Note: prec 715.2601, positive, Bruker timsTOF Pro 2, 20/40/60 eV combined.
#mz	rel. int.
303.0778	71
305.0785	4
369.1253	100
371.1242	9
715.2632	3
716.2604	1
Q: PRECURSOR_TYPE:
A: [2M+Na]+
Q: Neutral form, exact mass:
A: 346.1351
Q: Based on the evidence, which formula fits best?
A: C18H22N2O3S
